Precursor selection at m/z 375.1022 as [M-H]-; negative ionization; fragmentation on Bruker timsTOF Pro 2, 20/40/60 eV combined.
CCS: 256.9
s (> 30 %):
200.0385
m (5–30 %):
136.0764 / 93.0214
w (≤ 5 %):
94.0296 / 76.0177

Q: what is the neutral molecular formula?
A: C18H20N2O5S
Q: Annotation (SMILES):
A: C1(C(=O)O)CCN(S(=O)(=O)c2ccc(OC(C)C)nc2)c2ccccc21
